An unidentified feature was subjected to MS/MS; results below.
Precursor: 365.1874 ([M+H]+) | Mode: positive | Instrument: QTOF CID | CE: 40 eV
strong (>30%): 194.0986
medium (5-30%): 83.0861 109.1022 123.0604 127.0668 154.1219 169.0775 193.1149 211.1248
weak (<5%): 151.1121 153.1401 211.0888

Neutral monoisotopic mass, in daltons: 364.1798. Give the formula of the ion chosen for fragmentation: C19H26FN2O4+. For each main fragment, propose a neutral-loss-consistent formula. 194.0986 C11H13FNO+; 169.0775 C8H10FN2O+; 154.1219 C9H16NO+. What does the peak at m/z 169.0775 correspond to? C8H10FN2O+. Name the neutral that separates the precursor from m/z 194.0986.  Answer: C8H13NO3. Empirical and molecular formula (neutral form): C19H25FN2O4. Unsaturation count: 8. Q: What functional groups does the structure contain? carboxylic acid; amide; benzene ring; aryl fluoride. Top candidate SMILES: CC(=O)Nc1ccc(F)c(NC(=O)C(C)(CC(=O)O)C2CCCCC2)c1.
